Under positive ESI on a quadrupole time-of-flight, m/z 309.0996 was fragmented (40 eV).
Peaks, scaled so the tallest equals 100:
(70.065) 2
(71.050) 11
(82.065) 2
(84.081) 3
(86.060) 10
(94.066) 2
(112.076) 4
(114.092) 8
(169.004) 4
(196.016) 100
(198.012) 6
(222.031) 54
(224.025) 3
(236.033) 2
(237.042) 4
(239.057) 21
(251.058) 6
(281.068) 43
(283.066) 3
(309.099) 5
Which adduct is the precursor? [M+H]+
Determine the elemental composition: C11H15F3N4OS
Any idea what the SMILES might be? C1OCCC1N1CCN(c2nnc(C(F)(F)F)s2)CC1
Identified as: 1-(oxolan-3-yl)-4-[5-(trifluoromethyl)-1,3,4-thiadiazol-2-yl]piperazine
